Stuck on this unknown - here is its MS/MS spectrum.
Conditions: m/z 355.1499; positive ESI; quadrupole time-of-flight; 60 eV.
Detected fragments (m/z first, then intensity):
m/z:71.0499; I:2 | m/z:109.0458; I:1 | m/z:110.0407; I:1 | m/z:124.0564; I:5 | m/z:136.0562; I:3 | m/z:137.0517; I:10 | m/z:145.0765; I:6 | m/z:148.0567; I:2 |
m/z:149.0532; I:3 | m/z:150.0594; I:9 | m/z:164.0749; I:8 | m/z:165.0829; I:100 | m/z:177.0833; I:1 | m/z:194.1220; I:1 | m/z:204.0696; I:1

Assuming [M+H]+, subtracting the adduct gives 355.1499 - 1.0073 = 354.1426 Da for the neutral.
Elemental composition C17H23FN2O3S (+3.6 ppm, RDBE 7), picked from 75 formulas within 10 ppm.
Assign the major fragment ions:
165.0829 C9H10FN2+, loss of C8H14O3S
164.0749 C6H14NO2S+, loss of C11H10FNO
150.0594 C5H12NO2S+, loss of C12H12FNO
145.0765 C9H9N2+, loss of C8H15FO3S
136.0562 C8H7FN+, loss of C9H17NO3S
124.0564 C7H7FN+, loss of C10H17NO3S
Fragmentation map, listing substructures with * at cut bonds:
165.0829 *CN1CCN(*)c2cc(F)ccc21
Annotated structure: 6-fluoro-4-(1-methanesulfonylcyclobutanecarbonyl)-1-propyl-1,2,3,4-tetrahydroquinoxaline (C17H23FN2O3S), CCCN1CCN(C(=O)C2(S(C)(=O)=O)CCC2)c2cc(F)ccc21
